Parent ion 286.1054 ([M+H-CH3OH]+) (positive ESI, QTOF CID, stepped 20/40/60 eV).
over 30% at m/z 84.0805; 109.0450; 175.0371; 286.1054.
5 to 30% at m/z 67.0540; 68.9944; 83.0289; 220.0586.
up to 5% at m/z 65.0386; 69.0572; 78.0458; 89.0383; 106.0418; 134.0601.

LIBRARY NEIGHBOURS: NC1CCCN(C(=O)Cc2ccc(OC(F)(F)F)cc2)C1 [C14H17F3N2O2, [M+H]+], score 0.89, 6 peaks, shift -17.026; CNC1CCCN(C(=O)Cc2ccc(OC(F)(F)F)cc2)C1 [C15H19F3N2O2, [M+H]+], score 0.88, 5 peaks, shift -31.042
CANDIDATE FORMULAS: C15H18F3NO3 (+1.5 ppm), C8H21FN5O5P (-6.6 ppm), C14H20FNO6 (-9.9 ppm); 48 CHNOPSFCl formulas within 10 ppm
FORMULA: C15H18F3NO3
PRECURSOR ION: C14H15F3NO2+
FRAGMENTS: 220.0586 C9H9F3NO2+, 175.0371 C8H6F3O+, 84.0805 C5H10N+, 68.9944 CF3+, 67.0540 C5H7+
NAME: N-[(1R,2S)-2-(methoxymethyl)cyclobutyl]-2-[3-(trifluoromethoxy)phenyl]acetamide
SMILES: COCC1CCC1NC(=O)Cc1cccc(OC(F)(F)F)c1
